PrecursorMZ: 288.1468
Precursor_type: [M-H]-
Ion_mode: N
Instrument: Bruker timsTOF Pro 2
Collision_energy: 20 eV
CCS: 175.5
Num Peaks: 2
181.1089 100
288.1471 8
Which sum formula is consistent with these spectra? C14H19N5O2. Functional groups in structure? amide. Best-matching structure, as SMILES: Cc1c[nH]cc1C(=O)N(C)CC1OCCC1c1ncn[nH]1.
